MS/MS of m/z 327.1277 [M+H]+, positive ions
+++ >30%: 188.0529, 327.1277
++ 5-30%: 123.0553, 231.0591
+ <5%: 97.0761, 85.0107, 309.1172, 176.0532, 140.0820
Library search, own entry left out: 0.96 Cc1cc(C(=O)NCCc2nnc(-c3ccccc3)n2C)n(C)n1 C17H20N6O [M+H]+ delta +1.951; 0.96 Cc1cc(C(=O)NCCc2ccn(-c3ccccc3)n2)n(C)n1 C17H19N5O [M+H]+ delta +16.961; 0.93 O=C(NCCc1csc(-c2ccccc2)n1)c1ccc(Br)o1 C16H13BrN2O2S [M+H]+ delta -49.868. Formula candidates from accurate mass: C17H18N4OS (+0.9 ppm), C15H20FN2O3P (+2.7 ppm), C8H18F4N4O5 (-2.8 ppm); 26 CHNOPSFCl formulas within 5 ppm. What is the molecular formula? C17H18N4OS. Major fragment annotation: 231.0591 C12H11N2OS+; 188.0529 C11H10NS+; 123.0553 C6H7N2O+. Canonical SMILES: Cc1cc(C(=O)NCCc2csc(-c3ccccc3)n2)n(C)n1. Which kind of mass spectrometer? Orbitrap ID-X. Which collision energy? NCE 20%.
